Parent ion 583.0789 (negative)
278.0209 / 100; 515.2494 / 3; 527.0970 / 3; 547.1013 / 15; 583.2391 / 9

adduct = [M+Cl]-
neutral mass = 548.1095
formula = C23H16F8N4O3
fragments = 547.1013 C23H15F8N4O3-, 527.0970 C23H14F7N4O3-
neutral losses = ClH (hydrogen chloride) to 547.1013
name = APS6-45
smiles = CNC(=O)c1cc(Oc2ccc(NC(=O)Nc3cc(C(F)(C(F)(F)F)C(F)(F)F)ccc3F)cc2)ccn1
instrument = Orbitrap ID-X
collision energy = NCE 20
